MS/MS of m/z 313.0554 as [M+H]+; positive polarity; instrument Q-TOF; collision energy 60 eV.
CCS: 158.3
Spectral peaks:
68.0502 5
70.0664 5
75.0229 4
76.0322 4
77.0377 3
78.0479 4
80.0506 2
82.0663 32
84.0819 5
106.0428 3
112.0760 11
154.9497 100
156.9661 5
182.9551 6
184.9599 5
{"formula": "C13H17BrN2O2", "smiles": "NCC1CCN(C(=O)COc2cccc(Br)c2)C1", "name": "1-[3-(aminomethyl)pyrrolidin-1-yl]-2-(3-bromophenoxy)ethan-1-one"}
